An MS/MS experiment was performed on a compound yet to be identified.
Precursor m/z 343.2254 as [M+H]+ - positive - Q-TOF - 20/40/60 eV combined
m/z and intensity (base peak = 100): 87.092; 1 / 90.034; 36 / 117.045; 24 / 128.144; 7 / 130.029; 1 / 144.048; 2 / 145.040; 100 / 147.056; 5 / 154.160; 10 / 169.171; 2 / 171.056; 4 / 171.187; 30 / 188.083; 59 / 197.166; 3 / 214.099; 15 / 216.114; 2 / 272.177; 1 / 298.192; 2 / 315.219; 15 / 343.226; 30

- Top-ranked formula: C18H26N6O
- Connectivity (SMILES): CC(C)(C)CCN1CCN(C(=O)c2ccccc2-n2cnnn2)CC1
